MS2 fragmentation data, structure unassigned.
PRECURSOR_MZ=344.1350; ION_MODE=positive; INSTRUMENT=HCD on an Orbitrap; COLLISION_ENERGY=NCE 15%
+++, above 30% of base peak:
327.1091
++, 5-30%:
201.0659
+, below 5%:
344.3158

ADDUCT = [M+NH4]+
NEUTRAL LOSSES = H3N (ammonia from the adduct) to 327.1091
FORMULA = C16H14N4O4
SMILES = Cc1ocnc1C(=O)NCc1cccc(-n2ccc(C(=O)O)n2)c1
